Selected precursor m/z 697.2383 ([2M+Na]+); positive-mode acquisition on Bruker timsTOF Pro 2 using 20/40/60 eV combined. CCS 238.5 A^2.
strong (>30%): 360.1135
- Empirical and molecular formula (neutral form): C16H17F2N3O3
- Report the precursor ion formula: C32H34F4N6NaO6+
